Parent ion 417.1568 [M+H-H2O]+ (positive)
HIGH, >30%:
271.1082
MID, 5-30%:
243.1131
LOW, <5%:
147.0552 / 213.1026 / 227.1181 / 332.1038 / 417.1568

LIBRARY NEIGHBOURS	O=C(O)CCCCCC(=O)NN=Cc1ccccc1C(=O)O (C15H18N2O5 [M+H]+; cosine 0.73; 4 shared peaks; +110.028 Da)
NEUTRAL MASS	434.1590
FORMULA	C23H22N4O5
FRAGMENTS	332.1038 C19H14N3O3+, 271.1082 C15H15N2O3+, 243.1131 C14H15N2O2+, 213.1026 C13H13N2O+, 147.0552 C8H7N2O+
CLASS	Diazanaphthalenes / Benzodiazines
SMILES	C12NC(C)(C)C(=O)N1c1ccccc1C2(O)CC(C(=O)O)n1cnc2ccccc2c1=O
NAME	Tryptoquivaline Q
INSTRUMENT	Orbitrap ID-X
COLLISION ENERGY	20% (normalized)
